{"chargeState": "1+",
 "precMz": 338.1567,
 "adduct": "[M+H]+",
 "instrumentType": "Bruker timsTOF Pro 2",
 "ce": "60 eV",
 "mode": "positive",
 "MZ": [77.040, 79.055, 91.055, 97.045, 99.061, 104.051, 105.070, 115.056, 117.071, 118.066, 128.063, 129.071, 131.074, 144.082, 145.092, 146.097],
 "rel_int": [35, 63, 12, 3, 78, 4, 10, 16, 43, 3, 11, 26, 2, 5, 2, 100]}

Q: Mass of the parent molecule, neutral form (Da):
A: 337.1489
Q: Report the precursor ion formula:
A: C18H22F2NO3+
Q: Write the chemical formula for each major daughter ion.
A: 146.097 C10H12N+, 129.071 C7H10FO+, 128.063 C7H9FO+, 115.056 C6H8FO+, 99.061 C6H8F+
Q: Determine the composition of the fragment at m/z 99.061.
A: C6H8F+
Q: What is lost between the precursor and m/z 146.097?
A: C8H10F2O3
Q: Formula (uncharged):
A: C18H21F2NO3
Q: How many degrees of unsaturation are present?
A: 8
Q: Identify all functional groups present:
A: carboxylic acid, amide, benzene ring, pyrrolidine
Q: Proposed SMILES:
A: O=C(C1CCC(F)(F)CC1)N1CCC(C(=O)O)(c2ccccc2)C1
